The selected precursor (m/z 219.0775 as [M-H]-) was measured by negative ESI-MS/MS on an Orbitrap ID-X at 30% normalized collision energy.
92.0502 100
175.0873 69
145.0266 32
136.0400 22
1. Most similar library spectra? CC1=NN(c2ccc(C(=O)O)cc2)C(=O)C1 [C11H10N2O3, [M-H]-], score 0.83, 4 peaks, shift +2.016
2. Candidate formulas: C11H12N2O3 (-0.1 ppm), C9H14F2N2S (+0.9 ppm), C6H13ClN6O (+3.8 ppm)
3. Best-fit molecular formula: C11H12N2O3
4. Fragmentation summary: 175.0873 C10H11N2O-; 136.0400 C7H6NO2-; 92.0502 C6H6N-
5. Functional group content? carboxylic acid, urea, benzene ring
6. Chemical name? 4-[(cyclopropylcarbamoyl)amino]benzoic acid
7. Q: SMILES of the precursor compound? c1(NC(=O)NC2CC2)ccc(C(=O)O)cc1
